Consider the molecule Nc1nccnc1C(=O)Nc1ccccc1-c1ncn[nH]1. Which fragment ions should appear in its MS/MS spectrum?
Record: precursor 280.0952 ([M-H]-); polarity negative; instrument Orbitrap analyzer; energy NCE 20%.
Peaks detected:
> (117.0454;4)
> (144.0309;9)
> (159.0671;3) [C8H7N4-]
> (185.0460;4) [C9H5N4O-]
> (220.0619;10)
> (262.0837;100) [C13H8N7-]
> (280.0945;85) [C13H10N7O-]
